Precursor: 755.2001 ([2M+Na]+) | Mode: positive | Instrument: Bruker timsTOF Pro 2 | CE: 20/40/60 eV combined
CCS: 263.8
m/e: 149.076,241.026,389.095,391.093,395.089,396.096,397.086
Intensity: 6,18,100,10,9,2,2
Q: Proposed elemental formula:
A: C17H19FN2O4S
Q: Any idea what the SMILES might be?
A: COC(=O)c1cc(S(=O)(=O)NC2(c3ccc(F)cc3)CCC2)cn1C
